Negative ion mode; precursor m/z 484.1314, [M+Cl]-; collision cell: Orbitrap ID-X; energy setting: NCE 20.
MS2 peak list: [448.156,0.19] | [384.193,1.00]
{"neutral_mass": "449.1621", "candidate_formulas": "C21H27N3O6S (-0.1 ppm), C19H25Cl2N9 (+2.2 ppm), C14H30ClF2N7OS2 (+2.3 ppm), C20H22F3N7S (+2.3 ppm), C13H30F2N7O2PS2 (+2.7 ppm); 98 CHNOPSFCl formulas within 5 ppm", "formula": "C21H27N3O6S", "fragments": "448.156 C21H26N3O6S-; 384.193 C21H26N3O4-", "neutral_losses": "ClH (hydrogen chloride) to 448.156", "smiles": "O(CC)c1c(OCC)cc(C(=O)Nc2ccc3c(c2)N(C)S(=O)(=O)N3C)cc1OCC"}
